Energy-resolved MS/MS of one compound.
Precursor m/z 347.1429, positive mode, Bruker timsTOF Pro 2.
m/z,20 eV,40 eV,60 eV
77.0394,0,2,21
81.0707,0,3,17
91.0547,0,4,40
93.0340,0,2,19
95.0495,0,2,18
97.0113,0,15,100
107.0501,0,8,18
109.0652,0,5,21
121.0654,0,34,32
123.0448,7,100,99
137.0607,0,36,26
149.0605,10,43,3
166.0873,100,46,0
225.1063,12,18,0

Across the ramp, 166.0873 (C9H12NO2+) is the base peak at the low end and 97.0113 (C5H5S+) at the high end.
1. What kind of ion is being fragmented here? [M+H]+
2. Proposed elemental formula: C18H22N2O3S
3. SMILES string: CC(CNC(=O)N1CCOc2cc(O)ccc2C1)Cc1cccs1
